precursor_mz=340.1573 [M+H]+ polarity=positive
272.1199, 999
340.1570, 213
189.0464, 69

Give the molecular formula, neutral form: C18H18FN5O. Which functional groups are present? amide, benzene ring, pyrrolidine, pyrazole, aryl fluoride. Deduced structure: N1(C(=O)c2ccc(-n3cccn3)c(F)c2)CCCC1Cn1cccn1. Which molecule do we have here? 1-(2-fluoro-4-{2-[(1H-pyrazol-1-yl)methyl]pyrrolidine-1-carbonyl}phenyl)-1H-pyrazole. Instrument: Bruker timsTOF Pro 2. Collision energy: 20 eV. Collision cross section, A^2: 182.0.
